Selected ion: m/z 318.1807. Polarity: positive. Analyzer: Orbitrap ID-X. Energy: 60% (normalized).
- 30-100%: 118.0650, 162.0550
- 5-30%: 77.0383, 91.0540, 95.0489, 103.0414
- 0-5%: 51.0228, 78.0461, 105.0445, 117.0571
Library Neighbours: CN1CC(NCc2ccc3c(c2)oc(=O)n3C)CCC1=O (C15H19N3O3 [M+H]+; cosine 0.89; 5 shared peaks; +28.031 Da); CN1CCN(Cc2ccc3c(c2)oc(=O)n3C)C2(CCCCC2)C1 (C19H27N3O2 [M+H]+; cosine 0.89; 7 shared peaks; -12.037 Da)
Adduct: [M+H]+
Formula: C17H23N3O3
Precursor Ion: C17H24N3O3+
Groups: amide, secondary amine, benzene ring
Smiles: CC(=O)NC1CCC(NCc2ccc3c(c2)oc(=O)n3C)CC1
